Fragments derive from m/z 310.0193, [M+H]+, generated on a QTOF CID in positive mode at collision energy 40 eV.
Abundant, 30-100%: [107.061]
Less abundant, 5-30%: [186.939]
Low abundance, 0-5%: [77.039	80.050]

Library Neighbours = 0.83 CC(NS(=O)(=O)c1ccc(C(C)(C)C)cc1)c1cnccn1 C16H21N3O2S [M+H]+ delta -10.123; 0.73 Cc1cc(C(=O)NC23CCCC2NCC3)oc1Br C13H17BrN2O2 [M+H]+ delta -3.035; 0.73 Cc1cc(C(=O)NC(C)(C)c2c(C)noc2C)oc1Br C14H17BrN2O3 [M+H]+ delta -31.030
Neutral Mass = 309.0113
Formula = C12H12BrN3O2
Precursor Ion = C12H13BrN3O2+
Groups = amide; furan; aryl bromide
Smiles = c1(C(=O)NCCc2ccnnc2)oc(Br)cc1C
